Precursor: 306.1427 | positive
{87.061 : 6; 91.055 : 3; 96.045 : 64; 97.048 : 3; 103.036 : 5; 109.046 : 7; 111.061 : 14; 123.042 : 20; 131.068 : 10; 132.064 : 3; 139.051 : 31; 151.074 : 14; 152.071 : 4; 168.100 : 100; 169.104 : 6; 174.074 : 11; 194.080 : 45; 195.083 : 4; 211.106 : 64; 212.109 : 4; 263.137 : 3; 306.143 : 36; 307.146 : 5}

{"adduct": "[M+H]+", "formula": "C13H18F3N3O2", "precursor_ion": "C13H19F3N3O2+", "fragments": "211.106 C8H14F3N2O+; 194.080 C8H11F3NO+; 168.100 C7H13F3N+", "rdbe": "5", "groups": "urea, piperidine, trifluoromethyl", "smiles": "Cc1ocnc1CNC(=O)N1CCCC(CC(F)(F)F)C1", "instrument": "Bruker timsTOF Pro 2", "collision_energy": "stepped 20/40/60 eV", "ccs": "164.9"}
